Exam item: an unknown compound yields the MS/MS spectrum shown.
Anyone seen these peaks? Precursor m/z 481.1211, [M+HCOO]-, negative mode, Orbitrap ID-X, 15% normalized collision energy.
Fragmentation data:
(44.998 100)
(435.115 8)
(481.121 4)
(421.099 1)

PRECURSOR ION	C22H26ClN2O6S-
NEUTRAL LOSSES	CH2O2 (formic acid from the adduct) to 435.115
FORMULA	C21H25ClN2O4S
GROUPS	amide, methoxy, sulfonamide, benzene ring, piperidine, aryl chloride
SMILES	COc1ccc(Cl)cc1S(=O)(=O)N1CCC(C(=O)NCCc2ccccc2)CC1
